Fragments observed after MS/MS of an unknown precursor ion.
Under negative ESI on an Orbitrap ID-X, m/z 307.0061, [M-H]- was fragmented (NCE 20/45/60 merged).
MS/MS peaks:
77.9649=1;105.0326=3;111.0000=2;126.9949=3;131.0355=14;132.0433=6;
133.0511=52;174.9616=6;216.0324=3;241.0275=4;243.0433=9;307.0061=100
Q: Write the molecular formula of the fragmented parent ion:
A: C12H8ClN4O2S-
Q: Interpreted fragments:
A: 174.9616 C6H4ClO2S-, 133.0511 C6H5N4-, 132.0433 C6H4N4-, 131.0355 C6H3N4-
Q: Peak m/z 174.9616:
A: C6H4ClO2S-
Q: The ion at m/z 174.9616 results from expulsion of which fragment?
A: C6H4N4
Q: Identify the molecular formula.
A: C12H9ClN4O2S
Q: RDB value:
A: 10
Q: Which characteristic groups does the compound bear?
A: aniline nitrogen; sulfonamide; benzene ring; pyridine; aryl chloride
Q: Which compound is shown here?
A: 4-CHLORO-N-{[1,2,4]TRIAZOLO[1,5-A]PYRIDIN-8-YL}BENZENE-1-SULFONAMIDE
Q: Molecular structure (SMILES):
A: O=S(=O)(Nc1cccn2ncnc12)c1ccc(Cl)cc1
